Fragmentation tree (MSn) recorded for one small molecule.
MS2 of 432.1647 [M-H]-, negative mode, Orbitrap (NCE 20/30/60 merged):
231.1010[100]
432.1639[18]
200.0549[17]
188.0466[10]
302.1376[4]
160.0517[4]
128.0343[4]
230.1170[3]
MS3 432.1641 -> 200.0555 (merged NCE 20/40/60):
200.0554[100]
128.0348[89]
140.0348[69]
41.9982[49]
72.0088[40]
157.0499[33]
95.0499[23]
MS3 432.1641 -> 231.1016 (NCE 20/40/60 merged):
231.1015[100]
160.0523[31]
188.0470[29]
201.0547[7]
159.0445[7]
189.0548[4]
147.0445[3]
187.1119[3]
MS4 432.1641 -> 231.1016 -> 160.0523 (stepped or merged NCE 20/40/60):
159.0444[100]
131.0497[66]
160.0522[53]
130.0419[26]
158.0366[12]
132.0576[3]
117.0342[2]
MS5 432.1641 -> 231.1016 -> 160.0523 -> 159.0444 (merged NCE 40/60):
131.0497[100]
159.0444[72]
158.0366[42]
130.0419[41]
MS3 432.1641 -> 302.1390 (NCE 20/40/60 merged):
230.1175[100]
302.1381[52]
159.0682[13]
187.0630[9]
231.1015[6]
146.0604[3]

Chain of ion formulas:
C22H26NO8- -(C14H16O3)-> C8H10NO5-
C22H26NO8- -(C8H11NO5)-> C14H15O3- -(C4H7O)-> C10H8O2- -(H)-> C10H7O2-
C22H26NO8- -(C5H6O4)-> C17H20NO4-
Q: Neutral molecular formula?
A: C22H27NO8
Q: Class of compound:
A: Organic acids and derivatives / Carboxylic acids and derivatives
Q: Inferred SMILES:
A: O=C(NC(CCC(=O)O)C(=O)O)C(C)Oc1ccc2c(CCCC)cc(=O)oc2c1C
Q: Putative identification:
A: EiM07-16994
